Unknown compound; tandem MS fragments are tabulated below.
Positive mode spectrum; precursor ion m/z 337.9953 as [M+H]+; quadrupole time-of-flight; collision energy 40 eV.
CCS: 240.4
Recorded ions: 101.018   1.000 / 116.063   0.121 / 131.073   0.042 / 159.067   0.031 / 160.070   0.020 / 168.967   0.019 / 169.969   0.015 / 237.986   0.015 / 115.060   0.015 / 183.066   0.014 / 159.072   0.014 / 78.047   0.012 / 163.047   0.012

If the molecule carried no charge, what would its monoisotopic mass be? 336.9884. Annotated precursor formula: C13H13BrN3OS+. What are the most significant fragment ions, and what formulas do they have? 159.067 C10H9NO+; 131.073 C9H9N+; 116.063 C9H8+; 101.018 C3H5N2S+. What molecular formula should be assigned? C13H12BrN3OS. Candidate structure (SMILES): Cc1nnsc1C(=O)NC1(c2cccc(Br)c2)CC1.
